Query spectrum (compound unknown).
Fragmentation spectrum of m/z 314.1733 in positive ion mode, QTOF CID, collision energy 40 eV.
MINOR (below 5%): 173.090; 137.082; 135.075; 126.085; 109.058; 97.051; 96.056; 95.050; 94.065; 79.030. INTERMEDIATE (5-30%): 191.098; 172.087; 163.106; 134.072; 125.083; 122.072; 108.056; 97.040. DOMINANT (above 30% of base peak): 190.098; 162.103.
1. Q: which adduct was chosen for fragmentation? [M+H]+
2. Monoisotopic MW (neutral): 313.1651
3. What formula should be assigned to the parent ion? C15H20N7O+
4. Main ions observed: 190.098 C10H12N3O+; 172.087 C10H10N3+; 162.103 C9H12N3+; 134.072 C7H8N3+; 125.083 C5H9N4+; 122.072 C6H8N3+; 108.056 C5H6N3+
5. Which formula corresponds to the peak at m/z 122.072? C6H8N3+
6. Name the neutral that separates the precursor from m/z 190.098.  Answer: C5H8N4
7. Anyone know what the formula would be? C15H19N7O
8. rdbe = 10
9. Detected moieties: amide, aniline nitrogen, piperidine, pyrimidine
10. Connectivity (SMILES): C1CCN(c2ncccn2)CC1C(=O)N1CCCn2ncnc21
